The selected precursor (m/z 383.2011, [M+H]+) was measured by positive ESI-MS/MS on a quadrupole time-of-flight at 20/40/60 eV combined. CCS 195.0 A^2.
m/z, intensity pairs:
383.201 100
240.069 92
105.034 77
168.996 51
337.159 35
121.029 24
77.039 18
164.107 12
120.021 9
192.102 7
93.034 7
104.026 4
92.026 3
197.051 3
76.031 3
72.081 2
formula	C19H30N2O4S
fragments	240.069 C11H14NO3S+; 168.996 C7H5O3S+; 105.034 C7H5O+
rdbe	6
smiles	CCOCC1CCCN(C(=O)c2cccc(S(=O)(=O)N(CC)CC)c2)C1
